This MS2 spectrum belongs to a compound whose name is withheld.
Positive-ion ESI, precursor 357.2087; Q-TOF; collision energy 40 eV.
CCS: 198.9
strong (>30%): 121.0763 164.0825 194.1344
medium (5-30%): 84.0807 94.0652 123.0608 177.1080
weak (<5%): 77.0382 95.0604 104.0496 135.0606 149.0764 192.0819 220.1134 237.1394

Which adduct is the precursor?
[M+H]+
Neutral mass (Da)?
356.2012
Identify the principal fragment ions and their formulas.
194.1344 C12H17FN+, 177.1080 C12H14F+, 164.0825 C8H10N3O+, 123.0608 C8H8F+, 121.0763 C7H9N2+, 104.0496 C7H6N+, 94.0652 C6H8N+, 84.0807 C5H10N+
Loss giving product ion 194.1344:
C8H9N3O
Are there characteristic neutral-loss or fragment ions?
84.0807 = tetrahydropyridinium (piperidine type)
What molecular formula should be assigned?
C20H25FN4O
Which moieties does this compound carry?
urea; benzene ring; piperidine; imidazole; aryl fluoride
Structure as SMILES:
Cc1cc(F)ccc1C1CCN(C(=O)NC2CCc3[nH]cnc3C2)CC1
